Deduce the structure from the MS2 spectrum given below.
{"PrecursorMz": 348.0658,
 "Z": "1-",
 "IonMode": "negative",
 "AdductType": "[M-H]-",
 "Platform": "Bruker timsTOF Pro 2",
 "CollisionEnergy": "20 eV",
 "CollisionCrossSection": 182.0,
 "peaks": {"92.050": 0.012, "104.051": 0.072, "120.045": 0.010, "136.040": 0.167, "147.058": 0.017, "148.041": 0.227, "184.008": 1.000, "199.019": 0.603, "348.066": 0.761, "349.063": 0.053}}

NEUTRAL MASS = 349.0732
FRAGMENTS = 184.008 C7H6NO3S-; 148.041 C8H6NO2-; 104.051 C7H6N-
FORMULA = C15H15N3O5S
RDBE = 10
GROUPS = carboxylic acid, amide, sulfonamide, benzene ring, pyridine
SMILES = NC(=O)c1ccc(S(=O)(=O)NC(Cc2ccncc2)C(=O)O)cc1
